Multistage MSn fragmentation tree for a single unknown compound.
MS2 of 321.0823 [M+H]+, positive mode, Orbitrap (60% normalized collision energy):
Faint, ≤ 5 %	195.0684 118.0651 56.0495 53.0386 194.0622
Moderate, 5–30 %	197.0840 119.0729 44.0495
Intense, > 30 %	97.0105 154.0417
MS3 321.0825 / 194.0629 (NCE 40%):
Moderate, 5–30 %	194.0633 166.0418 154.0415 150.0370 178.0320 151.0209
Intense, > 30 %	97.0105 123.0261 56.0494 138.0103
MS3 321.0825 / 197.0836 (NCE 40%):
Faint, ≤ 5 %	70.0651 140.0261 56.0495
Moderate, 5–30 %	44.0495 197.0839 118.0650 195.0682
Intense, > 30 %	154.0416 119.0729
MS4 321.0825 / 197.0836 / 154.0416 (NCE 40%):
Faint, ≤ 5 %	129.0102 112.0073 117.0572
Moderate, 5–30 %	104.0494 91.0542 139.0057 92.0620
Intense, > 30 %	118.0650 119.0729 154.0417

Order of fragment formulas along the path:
C16H18ClN2OS+, minus C6H6ClN gives C10H12NOS+
C16H18ClN2OS+, minus C6H4OS gives C10H14ClN2+, minus C2H5N gives C8H9ClN+
Question: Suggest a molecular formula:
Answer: C16H17ClN2OS
Question: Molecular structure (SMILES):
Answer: O=C(Cc1cccs1)N1CCN(c2cccc(Cl)c2)CC1
Question: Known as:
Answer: 1-(3-chlorophenyl)-4-(2-thienylacetyl)piperazine
